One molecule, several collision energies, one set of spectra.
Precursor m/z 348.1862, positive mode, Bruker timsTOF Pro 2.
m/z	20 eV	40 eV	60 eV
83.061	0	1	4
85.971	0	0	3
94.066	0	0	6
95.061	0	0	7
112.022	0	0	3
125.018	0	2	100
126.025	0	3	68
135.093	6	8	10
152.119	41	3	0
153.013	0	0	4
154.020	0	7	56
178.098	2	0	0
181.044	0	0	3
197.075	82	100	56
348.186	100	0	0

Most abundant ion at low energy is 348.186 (C17H26N5OS+); at high energy it is 125.018 (C5H5N2S+).
Adduct	[M+H]+
Fragments	197.075 C9H13N2OS+; 152.119 C8H14N3+; 126.025 C5H6N2S+; 125.018 C5H5N2S+
Formula	C17H25N5OS
Smiles	Cc1nc(CC(C)C)c(NC(=O)N2CCCC2c2cnn(C)c2)s1
